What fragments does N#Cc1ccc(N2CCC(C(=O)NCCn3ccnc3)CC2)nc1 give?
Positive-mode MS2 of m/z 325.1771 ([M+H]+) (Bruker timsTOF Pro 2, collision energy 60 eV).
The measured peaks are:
93.058;53 (C6H7N+)
94.064;27 (C6H8N+)
103.030;44 (C6H3N2+)
105.045;10 (C6H5N2+)
132.056;100 (C7H6N3+)
143.061;12 (C9H7N2+)
155.061;9 (C10H7N2+)
158.072;48 (C9H8N3+)
169.076;26 (C11H9N2+)
179.060;10
181.064;47
184.088;42 (C11H10N3+)
186.103;13 (C11H12N3+)
194.072;24 (C12H8N3+)
195.080;34
196.088;56 (C12H10N3+)
